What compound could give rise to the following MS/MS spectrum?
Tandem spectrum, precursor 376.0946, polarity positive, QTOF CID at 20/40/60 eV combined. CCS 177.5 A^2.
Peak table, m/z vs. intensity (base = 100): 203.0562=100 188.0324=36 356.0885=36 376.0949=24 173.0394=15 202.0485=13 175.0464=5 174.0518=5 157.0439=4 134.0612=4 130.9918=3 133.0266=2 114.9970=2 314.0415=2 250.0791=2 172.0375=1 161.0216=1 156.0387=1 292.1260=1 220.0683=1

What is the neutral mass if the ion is [M+H]+? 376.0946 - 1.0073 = 375.0873 Da.
formula_candidates=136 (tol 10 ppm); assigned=C15H16F3N3O3S; error=+2.3 ppm; rdbe=8
Product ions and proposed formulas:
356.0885 C15H16F2N3O3S+, loss of hydrogen fluoride (FH)
188.0324 C8H5F3NO+, loss of C7H12N2O2S
174.0518 C8H7F3N+, loss of C7H10N2O3S
Best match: C(F)(F)(F)c1ccc2c(c1)N(S(=O)(=O)c1cn(C(C)C)cn1)CCO2 [C15H16F3N3O3S]
